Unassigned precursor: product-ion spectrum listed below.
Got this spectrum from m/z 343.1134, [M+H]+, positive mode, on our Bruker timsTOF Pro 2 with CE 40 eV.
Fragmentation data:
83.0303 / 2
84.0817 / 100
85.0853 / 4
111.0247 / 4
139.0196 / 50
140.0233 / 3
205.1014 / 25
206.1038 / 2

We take [M+H]+, so the intact neutral weighs 343.1134 - 1.0073 = 342.1061 Da.
Taking C15H19FN2O4S from the 89 candidates at 10 ppm (+3.4 ppm error, RDBE 7).
Working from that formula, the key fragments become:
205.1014 C8H17N2O2S+, loss of C7H3FO2
139.0196 C7H4FO2+, loss of C8H16N2O2S
111.0247 C6H4FO+, loss of C9H16N2O3S
84.0817 C5H10N+, loss of C10H10FNO4S; tetrahydropyridinium (piperidine type)
Taken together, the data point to O=C(c1cc(F)ccc1O)N1CCCC(N2CCCS2(=O)=O)C1 (C15H19FN2O4S).
